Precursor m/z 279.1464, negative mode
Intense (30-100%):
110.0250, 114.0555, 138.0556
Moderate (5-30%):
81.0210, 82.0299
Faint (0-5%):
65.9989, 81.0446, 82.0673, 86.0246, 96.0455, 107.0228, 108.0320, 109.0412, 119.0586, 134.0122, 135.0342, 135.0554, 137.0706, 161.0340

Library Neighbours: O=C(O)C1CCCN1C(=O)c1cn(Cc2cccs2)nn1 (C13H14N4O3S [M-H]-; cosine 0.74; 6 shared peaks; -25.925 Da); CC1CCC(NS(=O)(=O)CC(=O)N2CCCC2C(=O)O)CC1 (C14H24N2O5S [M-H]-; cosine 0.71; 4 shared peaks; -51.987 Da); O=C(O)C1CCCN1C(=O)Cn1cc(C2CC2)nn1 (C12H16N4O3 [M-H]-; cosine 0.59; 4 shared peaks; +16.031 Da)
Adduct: [M-H]-
Formula: C13H20N4O3
Fragments: 114.0555 C5H8NO2-, 110.0250 C5H4NO2-, 86.0246 C3H4NO2-, 82.0299 C4H4NO-, 81.0210 C2HN4-
Groups: carboxylic acid, amide, pyrrolidine
Smiles: CC(C)CCn1cc(C(=O)N2CCCC2C(=O)O)nn1
Instrument: Bruker timsTOF Pro 2
Collision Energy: 60 eV
Ccs: 167.3
